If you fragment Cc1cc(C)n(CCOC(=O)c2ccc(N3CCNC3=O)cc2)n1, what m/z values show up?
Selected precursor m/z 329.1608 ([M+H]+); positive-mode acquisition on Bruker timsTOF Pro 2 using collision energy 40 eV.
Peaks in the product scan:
105.057   50 = C7H7N+ | 161.072   61 = C9H9N2O+ | 189.067   999 = C10H9N2O2+ | 233.092   42 = C12H13N2O3+
CCS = 184.1
